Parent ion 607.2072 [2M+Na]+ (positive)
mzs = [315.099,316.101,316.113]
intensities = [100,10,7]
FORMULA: C11H20N2O5S
PRECURSOR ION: C22H40N4NaO10S2+
FRAGMENTS: 315.099 C11H20N2NaO5S+
INSTRUMENT: Bruker timsTOF Pro 2
COLLISION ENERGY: stepped 20/40/60 eV
CCS: 225.7
